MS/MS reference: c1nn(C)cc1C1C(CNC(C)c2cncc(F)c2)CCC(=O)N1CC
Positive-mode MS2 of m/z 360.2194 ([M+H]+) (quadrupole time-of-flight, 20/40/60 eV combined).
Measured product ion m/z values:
peak | Product m/z | int | assignment
1 | 93.057 | 51 | 
2 | 96.027 | 54 | 
3 | 102.112 | 5 | 
4 | 107.061 | 39 | C6H7N2+
5 | 121.080 | 38 | 
6 | 131.063 | 58 | 
7 | 133.074 | 44 | C8H9N2+
8 | 208.148 | 100 | 
9 | 220.143 | 84 | C12H18N3O+
10 | 222.051 | 5 | 
11 | 239.062 | 3 | 
12 | 250.129 | 5 | 
13 | 341.222 | 2 | C19H27N5O+
Collision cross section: 207.9
